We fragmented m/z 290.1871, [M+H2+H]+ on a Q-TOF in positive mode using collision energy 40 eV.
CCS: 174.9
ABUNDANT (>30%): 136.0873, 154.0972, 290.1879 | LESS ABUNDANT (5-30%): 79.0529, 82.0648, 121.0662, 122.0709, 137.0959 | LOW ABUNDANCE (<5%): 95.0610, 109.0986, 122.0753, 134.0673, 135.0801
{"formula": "C16H21N3O2", "smiles": "Cc1nc(CN2CC(c3ccccc3C)OCC2C)no1"}
